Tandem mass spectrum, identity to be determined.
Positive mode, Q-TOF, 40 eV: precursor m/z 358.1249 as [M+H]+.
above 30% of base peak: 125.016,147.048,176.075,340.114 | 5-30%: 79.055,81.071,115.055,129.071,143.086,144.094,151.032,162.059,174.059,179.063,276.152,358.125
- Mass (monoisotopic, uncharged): 357.1165
- Suggest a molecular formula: C17H24ClNO3S
- What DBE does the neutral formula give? 6
- Functional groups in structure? alcohol, tertiary amine, benzene ring, piperidine, aryl chloride
- Please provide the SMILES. O=S1(=O)CCC(O)(CN2CCCCC2c2cccc(Cl)c2)CC1
